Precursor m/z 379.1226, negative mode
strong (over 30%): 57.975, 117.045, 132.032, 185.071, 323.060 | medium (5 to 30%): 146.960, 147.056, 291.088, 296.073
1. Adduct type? [M-H]-
2. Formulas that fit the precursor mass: C17H24ClF3N2S (-0.5 ppm), C20H20N4O2S (-2.2 ppm), C12H18F6N4O3 (+4.1 ppm); 66 CHNOPSFCl formulas within 5 ppm
3. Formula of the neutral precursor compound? C20H20N4O2S
4. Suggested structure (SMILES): COc1ccc(N(C)c2nnc(-c3ccc(NC(=O)C4CC4)cc3)s2)cc1
5. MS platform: Orbitrap ID-X
6. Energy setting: NCE 60%
